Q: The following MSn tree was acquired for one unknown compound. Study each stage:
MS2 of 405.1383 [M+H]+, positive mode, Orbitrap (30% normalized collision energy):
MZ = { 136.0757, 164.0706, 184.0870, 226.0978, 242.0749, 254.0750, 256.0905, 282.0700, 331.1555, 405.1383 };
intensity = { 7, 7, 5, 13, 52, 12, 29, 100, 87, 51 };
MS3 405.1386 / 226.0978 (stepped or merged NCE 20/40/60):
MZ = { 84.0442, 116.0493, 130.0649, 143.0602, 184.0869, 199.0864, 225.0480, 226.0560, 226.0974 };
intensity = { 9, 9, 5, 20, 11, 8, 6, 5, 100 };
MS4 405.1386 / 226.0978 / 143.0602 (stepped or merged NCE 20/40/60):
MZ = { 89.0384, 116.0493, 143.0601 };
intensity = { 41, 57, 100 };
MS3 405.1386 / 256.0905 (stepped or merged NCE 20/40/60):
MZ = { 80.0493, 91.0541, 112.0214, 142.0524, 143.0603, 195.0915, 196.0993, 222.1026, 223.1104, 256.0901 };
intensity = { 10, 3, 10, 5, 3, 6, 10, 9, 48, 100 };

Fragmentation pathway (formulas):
C22H21N4O2S+, minus C8H7NO2 gives C14H14N3S+
Q: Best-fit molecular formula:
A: C22H20N4O2S
Q: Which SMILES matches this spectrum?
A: COc1ccc(NC(=O)CSc2cc(C)nc3c(-c4ccccc4)cnn23)cc1
